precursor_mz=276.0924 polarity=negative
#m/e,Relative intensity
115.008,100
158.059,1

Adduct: [M-H]-
Formula: C12H15N5OS
Smiles: Cc1cccc(NC(=O)CSc2nnnn2C)c1C
Instrument: Bruker timsTOF Pro 2
Collision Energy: 40 eV
Ccs: 163.7
